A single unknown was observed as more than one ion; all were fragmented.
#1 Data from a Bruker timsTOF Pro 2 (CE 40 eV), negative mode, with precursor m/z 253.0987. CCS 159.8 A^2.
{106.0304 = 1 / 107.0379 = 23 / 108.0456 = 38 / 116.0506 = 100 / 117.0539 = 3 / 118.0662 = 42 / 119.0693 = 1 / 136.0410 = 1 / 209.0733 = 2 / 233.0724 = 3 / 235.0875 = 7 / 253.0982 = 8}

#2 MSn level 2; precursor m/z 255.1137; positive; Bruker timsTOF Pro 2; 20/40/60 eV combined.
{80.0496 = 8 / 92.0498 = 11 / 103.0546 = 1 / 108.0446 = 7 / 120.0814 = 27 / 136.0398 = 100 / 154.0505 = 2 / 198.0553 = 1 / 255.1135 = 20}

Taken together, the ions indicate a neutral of 254.1060 from 253.0987 as [M-H]-; 254.1064 from 255.1137 as [M+H]+.
State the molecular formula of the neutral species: C15H14N2O2. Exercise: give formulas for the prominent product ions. from the [M+H]+ precursor, 136.0398 C7H6NO2+; 120.0814 C8H10N+; 108.0446 C6H6NO+; 92.0498 C6H6N+; 80.0496 C5H6N+. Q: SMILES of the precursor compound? Cc1cc(=O)c(C(=O)N2CCc3ccccc32)c[nH]1.
